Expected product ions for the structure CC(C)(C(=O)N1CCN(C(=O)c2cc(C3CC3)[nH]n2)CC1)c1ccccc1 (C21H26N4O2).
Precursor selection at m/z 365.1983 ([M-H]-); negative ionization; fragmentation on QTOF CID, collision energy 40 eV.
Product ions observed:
Mass height ion
66.035 11 C4H4N-
107.061 50 C6H7N2-
133.077 5 C8H9N2-
176.083 100 C9H10N3O-
Ion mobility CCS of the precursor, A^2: 201.2
